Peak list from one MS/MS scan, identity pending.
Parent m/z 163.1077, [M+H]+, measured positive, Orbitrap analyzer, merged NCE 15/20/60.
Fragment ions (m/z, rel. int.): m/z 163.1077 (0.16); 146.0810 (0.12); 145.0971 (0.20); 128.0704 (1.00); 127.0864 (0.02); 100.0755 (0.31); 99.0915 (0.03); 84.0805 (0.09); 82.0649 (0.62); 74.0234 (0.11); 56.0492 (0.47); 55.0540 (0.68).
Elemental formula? C6H14N2O3. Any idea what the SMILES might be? NCC(O)CCC(N)C(=O)O. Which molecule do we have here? 5-hydroxylysine.
